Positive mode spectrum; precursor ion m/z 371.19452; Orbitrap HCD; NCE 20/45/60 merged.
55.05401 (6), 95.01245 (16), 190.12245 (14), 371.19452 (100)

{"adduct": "[M+Na]+", "formula": "C19H28N2O4", "precursor_ion": "C19H28N2NaO4+", "fragments": "190.12245 C12H16NO+, 95.01245 C5H3O2+, 55.05401 C4H7+"}
